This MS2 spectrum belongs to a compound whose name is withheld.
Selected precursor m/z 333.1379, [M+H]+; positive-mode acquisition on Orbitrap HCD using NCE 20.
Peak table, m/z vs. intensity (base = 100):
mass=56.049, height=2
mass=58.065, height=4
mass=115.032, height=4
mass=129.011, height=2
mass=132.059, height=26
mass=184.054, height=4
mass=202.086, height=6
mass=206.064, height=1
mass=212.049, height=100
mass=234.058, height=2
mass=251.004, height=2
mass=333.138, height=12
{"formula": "C16H20N4O2S", "smiles": "CC(C)=NNC1=NC(=O)C(CC(=O)Nc2cc(C)cc(C)c2)S1"}
